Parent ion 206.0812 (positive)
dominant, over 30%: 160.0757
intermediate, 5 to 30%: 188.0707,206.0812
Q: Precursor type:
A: [M+H]+
Q: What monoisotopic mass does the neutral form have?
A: 205.0739
Q: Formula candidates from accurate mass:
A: C11H11NO3 (+0.1 ppm), C9H13F2NS (+1.2 ppm), C6H12ClN5O (+4.3 ppm)
Q: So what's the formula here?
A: C11H11NO3
Q: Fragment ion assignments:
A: 188.0707 C11H10NO2+, 160.0757 C10H10NO+
Q: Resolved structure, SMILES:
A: O=C(O)CN1CCc2ccccc2C1=O
Q: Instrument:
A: Orbitrap ID-X
Q: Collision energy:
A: NCE 20%
